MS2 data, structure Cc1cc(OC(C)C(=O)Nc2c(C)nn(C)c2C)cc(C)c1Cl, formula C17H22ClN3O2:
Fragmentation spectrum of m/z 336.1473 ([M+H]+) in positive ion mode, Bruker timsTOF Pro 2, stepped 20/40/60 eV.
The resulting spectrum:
big peaks [30-100%]: 181.1215 / 336.1483 [C17H23ClN3O2+] | mid-size peaks [5-30%]: 84.0690 / 109.0764 [C6H9N2+] / 124.0875 [C6H10N3+] / 125.0951 / 152.0825 [C7H10N3O+] / 152.1189 [C8H14N3+] / 166.0981 [C8H12N3O+] / 180.1138 [C9H14N3O+] | small peaks [0-5%]: 83.0612 / 107.0608 [C6H7N2+] / 135.0924 / 137.1080 / 153.1028 / 183.0577 [C10H12ClO+]
CCS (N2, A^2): 184.6
